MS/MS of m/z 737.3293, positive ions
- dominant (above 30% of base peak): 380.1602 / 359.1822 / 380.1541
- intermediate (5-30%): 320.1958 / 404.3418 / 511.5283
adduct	[2M+Na]+
formula	C19H23N3O4
precursor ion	C38H46N6NaO8+
instrument	Bruker timsTOF Pro 2
collision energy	20 eV
ccs	244.7
